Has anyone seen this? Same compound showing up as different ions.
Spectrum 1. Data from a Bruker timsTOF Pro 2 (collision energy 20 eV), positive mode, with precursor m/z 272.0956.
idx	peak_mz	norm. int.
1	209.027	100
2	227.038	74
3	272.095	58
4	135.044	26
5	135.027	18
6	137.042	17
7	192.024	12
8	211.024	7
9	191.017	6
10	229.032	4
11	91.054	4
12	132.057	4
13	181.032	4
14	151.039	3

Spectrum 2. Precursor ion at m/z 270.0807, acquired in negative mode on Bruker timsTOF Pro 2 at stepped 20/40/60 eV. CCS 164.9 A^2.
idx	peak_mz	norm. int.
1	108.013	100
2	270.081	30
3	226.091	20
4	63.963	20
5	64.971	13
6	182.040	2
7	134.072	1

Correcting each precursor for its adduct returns 271.0883 from 272.0956 as [M+H]+, 271.0880 from 270.0807 as [M-H]-.
Molecular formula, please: C12H17NO4S
Product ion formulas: from the [M-H]- precursor, 226.091 C11H16NO2S-, 108.013 C2H6NO2S-, 64.971 HO2S-, 63.963 O2S-
Output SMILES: CC(C)c1ccc(C(=O)O)cc1S(=O)(=O)N(C)C
